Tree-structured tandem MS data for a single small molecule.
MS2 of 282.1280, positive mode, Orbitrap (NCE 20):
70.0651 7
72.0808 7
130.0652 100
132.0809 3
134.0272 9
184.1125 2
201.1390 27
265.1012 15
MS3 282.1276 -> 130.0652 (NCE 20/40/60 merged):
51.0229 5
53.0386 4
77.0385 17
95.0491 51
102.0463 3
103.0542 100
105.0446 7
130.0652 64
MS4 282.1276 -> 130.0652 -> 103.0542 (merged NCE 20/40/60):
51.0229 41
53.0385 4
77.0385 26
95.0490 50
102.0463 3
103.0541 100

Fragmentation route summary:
C13H20N3O2S+ -(C4H12N2O2S)-> C9H8N+ -(CHN)-> C8H7+
Adduct	[M+H]+
Formula	C13H19N3O2S
Smiles	NC1c2ccccc2CC1NS(=O)(=O)N1CCCC1
